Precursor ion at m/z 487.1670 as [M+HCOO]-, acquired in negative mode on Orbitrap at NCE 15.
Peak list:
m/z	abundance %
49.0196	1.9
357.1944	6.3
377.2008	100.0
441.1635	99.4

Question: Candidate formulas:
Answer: C19H27FN4O5S (+0.4 ppm), C25H25F3N2S (-0.6 ppm), C19H36ClO5PS (-4.9 ppm); 105 CHNOPSFCl formulas within 5 ppm
Question: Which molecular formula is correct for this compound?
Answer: C19H27FN4O5S
Question: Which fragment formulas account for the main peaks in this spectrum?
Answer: 441.1635 C19H26FN4O5S-; 377.2008 C19H26FN4O3-
Question: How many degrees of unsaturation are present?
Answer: 8
Question: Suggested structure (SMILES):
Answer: CN1c2cc(F)c(NC(=O)C3CCCN(C(=O)OC(C)(C)C)C3)cc2N(C)S1(=O)=O
